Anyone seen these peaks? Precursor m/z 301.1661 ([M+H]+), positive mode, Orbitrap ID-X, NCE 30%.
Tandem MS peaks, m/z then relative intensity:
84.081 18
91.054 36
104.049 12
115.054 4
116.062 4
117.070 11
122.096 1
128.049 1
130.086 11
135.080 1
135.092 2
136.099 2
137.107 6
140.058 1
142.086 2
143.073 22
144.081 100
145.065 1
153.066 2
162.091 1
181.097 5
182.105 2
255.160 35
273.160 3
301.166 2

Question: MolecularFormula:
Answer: C16H20N4O2
Question: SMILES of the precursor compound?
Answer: O=C(O)C1CCCCN1Cc1cn(Cc2ccccc2)nn1
